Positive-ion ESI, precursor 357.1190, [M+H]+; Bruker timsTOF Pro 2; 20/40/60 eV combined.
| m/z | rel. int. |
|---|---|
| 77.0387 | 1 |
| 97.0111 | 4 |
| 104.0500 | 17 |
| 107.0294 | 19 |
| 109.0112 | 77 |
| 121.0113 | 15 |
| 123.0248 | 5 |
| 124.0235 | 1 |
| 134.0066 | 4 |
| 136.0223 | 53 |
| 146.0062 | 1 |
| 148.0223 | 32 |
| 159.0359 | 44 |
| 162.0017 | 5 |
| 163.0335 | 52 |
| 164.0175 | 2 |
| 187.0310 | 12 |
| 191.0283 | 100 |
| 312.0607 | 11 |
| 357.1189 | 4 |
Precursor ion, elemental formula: C18H18FN4OS+
Which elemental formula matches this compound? C18H17FN4OS
functional_groups: tertiary amine; aniline nitrogen; nitrile; benzene ring; thiophene; aryl fluoride
Any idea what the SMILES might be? CN(C)C(CNc1oc(-c2ccccc2F)nc1C#N)c1cccs1
Identified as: 5-{[2-(dimethylamino)-2-(thiophen-2-yl)ethyl]amino}-2-(2-fluorophenyl)-1,3-oxazole-4-carbonitrile
